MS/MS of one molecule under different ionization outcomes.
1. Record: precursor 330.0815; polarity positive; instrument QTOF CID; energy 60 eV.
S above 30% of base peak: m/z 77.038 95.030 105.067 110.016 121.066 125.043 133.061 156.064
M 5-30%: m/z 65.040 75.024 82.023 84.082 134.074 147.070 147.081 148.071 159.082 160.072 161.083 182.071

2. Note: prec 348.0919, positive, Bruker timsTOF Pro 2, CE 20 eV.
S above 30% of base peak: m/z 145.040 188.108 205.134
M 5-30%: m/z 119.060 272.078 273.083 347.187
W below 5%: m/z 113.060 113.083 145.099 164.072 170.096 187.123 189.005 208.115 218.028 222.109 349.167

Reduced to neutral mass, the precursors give 347.0848 from 330.0815 as [M+H-H2O]+; 347.0846 from 348.0919 as [M+H]+.
Question: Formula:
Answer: C14H18FNO6S
Question: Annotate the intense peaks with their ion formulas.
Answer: from the [M+H-H2O]+ precursor, 156.064 C7H10NO3+, 110.016 C6H3FO+, 95.030 C6H4F+, 84.082 C5H10N+, 77.038 C6H5+
Question: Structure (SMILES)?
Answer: COc1ccc(S(=O)(=O)NCC2(C(=O)O)CCOCC2)cc1F
Question: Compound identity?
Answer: 4-[(3-fluoro-4-methoxybenzenesulfonamido)methyl]oxane-4-carboxylic acid
